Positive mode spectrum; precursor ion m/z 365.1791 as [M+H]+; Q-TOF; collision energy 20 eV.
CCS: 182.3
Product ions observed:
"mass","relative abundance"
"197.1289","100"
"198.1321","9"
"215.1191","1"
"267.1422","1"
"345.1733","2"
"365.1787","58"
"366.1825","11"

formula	C18H22F2N4O2
smiles	O=C(C1CCCO1)N1CCN(Cc2nc3ccccc3n2C(F)F)CC1
